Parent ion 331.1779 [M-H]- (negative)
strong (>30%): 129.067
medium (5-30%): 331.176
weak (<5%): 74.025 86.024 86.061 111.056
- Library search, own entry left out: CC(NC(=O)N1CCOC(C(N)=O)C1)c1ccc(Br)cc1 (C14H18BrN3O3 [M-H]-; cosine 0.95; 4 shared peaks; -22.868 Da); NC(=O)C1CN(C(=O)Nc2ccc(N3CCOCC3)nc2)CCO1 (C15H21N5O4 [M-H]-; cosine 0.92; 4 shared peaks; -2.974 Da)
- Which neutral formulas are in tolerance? C17H24N4O3 (+1.0 ppm), C14H25FN4O4 (-2.4 ppm), C15H23F3N4O (+8.4 ppm); 26 CHNOPSFCl formulas within 10 ppm
- What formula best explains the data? C17H24N4O3
- Any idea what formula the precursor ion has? C17H23N4O3-
- Deduced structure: N1(C(=O)NC2CCCN(c3ccccc3)C2)CCOC(C(N)=O)C1
- Putative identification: N4-(1-phenylpiperidin-3-yl)morpholine-2,4-dicarboxamide
- Instrument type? Bruker timsTOF Pro 2
- Collision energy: stepped 20/40/60 eV
- Collision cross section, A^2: 184.1
